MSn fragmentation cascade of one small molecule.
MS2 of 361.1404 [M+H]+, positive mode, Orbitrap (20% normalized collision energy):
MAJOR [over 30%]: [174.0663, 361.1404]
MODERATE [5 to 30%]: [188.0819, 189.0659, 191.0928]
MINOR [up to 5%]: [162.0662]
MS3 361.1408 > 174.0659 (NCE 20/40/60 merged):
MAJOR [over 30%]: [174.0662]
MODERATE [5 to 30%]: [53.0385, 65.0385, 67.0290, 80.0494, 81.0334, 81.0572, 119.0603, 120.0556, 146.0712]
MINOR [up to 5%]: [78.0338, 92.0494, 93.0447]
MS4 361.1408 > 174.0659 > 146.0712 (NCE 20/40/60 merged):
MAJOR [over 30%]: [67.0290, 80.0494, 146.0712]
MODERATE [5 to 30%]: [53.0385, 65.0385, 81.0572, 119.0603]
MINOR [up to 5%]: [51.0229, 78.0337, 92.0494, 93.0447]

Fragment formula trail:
C19H17N6O2+ -(C10H9N3O)-> C9H8N3O+ -(CO)-> C8H8N3+
Write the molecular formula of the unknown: C19H16N6O2. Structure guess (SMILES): O=C(c1cc(-c2ccccc2)n[nH]1)N1CCc2nc3cc[nH]n3c(=O)c2C1.
